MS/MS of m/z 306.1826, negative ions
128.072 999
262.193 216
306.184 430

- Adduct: [M-H]-
- Calc. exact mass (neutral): 307.1896
- Formulas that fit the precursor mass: C16H25N3O3 (+0.9 ppm), C10H26N7O2P (+4.3 ppm), C14H22FN7 (-7.1 ppm); 14 CHNOPSFCl formulas within 10 ppm
- From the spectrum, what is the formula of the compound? C16H25N3O3
- Top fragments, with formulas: 262.193 C15H24N3O-, 128.072 C6H10NO2-
- Precursor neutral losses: CO2 (carbon dioxide) to 262.193
- Any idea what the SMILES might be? CCc1nn(C)c(CC)c1CC(=O)N1CC(C)C(C(=O)O)C1
- Instrument: Bruker timsTOF Pro 2
- Which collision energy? 20 eV
- CCS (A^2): 180.8
